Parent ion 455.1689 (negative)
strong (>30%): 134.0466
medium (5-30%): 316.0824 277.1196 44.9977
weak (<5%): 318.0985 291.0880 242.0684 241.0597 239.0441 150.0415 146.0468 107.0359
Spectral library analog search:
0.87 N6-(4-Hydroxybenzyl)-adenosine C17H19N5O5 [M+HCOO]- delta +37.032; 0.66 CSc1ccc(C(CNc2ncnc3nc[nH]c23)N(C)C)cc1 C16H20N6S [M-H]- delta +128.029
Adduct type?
[M+HCOO]-
MolecularFormula:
C20H22N6O4
Output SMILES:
OCC1OC(n2cnc3c(NCCc4c[nH]c5ccccc45)ncnc32)C(O)C1O
What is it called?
A2AR-agonist-1
Instrument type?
Orbitrap ID-X
CE:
60% (normalized)
